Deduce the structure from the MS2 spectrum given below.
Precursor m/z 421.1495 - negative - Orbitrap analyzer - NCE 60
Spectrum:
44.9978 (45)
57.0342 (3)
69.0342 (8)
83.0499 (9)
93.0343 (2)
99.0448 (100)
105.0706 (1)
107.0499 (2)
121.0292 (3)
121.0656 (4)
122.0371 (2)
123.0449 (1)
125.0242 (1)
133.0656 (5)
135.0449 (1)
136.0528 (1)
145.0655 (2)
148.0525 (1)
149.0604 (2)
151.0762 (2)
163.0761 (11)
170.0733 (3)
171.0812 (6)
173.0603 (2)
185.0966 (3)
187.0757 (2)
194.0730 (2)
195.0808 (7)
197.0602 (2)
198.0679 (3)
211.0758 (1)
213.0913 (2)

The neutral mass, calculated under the [M+HCOO]- assumption, is 421.1495 - 44.9982 = 376.1513 Da.
How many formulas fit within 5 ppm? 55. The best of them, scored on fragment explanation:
C19H19F3N4O +0.5 ppm, 100%
C17H16N10O +1.2 ppm, 100%
C21H25FO3S +1.2 ppm, 100%
C21H23ClF2N2 -1.3 ppm, 100%
C20H24O7 -2.4 ppm, 100%
Tie-break: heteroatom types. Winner C20H24O7 (-2.4 ppm, RDBE 9); runner-up C17H16N10O needs more element kinds.
MS2 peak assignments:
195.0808 C14H11O-, loss of C7H14O8
171.0812 C12H11O-, loss of C9H14O8
99.0448 C5H7O2-, loss of C16H18O7
83.0499 C5H7O-, loss of C16H18O8
69.0342 C4H5O-, loss of C17H20O8
44.9978 CHO2-, loss of C20H24O7
Observed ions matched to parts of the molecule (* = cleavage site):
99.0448 *OC(=O)C(C)=CC
83.0499 *C(=O)C(C)=CC
The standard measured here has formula C20H24O7 and structure C=C1C(=O)OC2CC3(C)OC3CC(=O)C(=C)C(OC(=O)C(C)=CC)C(O)C12.
